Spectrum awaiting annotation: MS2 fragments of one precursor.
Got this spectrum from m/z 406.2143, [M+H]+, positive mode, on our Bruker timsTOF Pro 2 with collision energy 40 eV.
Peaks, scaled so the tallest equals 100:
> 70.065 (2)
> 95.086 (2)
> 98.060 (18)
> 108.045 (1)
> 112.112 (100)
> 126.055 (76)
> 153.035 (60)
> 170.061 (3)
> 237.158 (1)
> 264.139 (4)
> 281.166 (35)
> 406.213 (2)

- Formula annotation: C21H28FN3O4
- Putative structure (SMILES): COc1ccc(F)cc1C(=O)NC1CN(C(=O)CC2CCNC2=O)CC(C)(C)C1
